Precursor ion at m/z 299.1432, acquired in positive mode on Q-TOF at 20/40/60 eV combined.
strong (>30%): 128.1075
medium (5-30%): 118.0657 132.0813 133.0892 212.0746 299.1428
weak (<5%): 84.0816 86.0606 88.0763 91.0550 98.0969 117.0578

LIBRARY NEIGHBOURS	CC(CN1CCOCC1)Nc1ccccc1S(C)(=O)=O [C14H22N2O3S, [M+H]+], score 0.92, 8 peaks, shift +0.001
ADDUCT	[M+H]+
NEUTRAL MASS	298.1351
CANDIDATE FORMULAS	C14H22N2O3S (+2.7 ppm), C15H15FN6 (+5.7 ppm), C14H25ClF2S (+8.6 ppm); 30 CHNOPSFCl formulas within 10 ppm
FORMULA	C14H22N2O3S
SMILES	CC(CN1CCOCC1)Nc1ccc(S(C)(=O)=O)cc1
